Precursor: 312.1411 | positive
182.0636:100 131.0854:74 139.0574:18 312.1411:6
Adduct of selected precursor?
[M+H]+
Formula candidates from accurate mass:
C11H17N7O4 (-1.2 ppm), C16H19F2NO3 (+1.7 ppm), C19H21NOS (-1.8 ppm), C13H20F3NO4 (-2.0 ppm), C11H23ClFN5S (-2.7 ppm); 13 CHNOPSFCl formulas within 5 ppm
Identify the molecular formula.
C19H21NOS
Identify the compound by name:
N-(1,2,3,4-tetrahydronaphthalen-1-yl)-4,5,6,7-tetrahydro-1-benzothiophene-3-carboxamide
Proposed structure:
O=C(NC1CCCc2ccccc21)c1csc2c1CCCC2
MS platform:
Orbitrap ID-X
Energy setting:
NCE 20
